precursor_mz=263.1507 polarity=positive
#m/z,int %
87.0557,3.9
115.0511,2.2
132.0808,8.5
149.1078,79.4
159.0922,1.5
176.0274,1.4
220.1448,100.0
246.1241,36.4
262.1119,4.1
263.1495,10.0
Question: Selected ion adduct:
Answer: [M+H]+
Question: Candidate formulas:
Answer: C13H18N4O2 (+1.7 ppm), C10H19FN4O3 (-2.7 ppm), C11H23N2O3P (-4.6 ppm), C8H18F4N4O (+6.7 ppm), C12H22O6 (+6.8 ppm); 8 CHNOPSFCl formulas within 10 ppm
Question: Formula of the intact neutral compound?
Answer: C13H18N4O2
Question: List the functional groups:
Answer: amide; urea; pyridine; pyrrolidine
Question: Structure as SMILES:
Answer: CC(NC(N)=O)C(=O)N1CCCC1c1cccnc1
Question: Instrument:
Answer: Bruker timsTOF Pro 2
Question: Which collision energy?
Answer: 20 eV
Question: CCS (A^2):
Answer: 157.1
